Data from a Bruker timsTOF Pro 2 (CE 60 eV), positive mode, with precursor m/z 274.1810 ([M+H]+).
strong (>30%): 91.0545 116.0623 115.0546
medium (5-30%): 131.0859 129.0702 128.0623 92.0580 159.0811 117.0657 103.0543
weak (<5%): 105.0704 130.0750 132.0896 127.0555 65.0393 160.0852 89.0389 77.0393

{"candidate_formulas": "C10H23N7S (+0.6 ppm), C14H24FNO3 (-1.1 ppm), C17H23NO2 (+3.1 ppm), C12H24ClN5 (+6.2 ppm), C12H23F4NO (+7.9 ppm); 8 CHNOPSFCl formulas within 10 ppm", "formula": "C17H23NO2", "smiles": "Cc1ccc(C(=O)NCC(CO)C2CC2)c2c1CCC2", "name": "N-(2-cyclopropyl-3-hydroxypropyl)-7-methyl-2,3-dihydro-1H-indene-4-carboxamide"}
